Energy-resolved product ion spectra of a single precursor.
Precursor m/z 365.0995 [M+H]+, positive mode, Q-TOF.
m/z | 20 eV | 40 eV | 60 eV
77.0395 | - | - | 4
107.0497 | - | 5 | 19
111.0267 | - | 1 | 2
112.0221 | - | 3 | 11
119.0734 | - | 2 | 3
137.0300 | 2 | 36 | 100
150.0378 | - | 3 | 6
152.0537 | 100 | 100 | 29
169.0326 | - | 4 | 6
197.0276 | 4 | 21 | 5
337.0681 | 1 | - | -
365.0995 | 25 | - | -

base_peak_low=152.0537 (C8H10NS+); base_peak_high=137.0300 (C7H7NS+)
fragments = 197.0276 C9H9O3S+, 152.0537 C8H10NS+, 137.0300 C7H7NS+, 112.0221 C5H6NS+
formula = C17H20N2O3S2
smiles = Cc1csc(C2(NC(=O)c3cc(S(C)(=O)=O)ccc3C)CCC2)n1
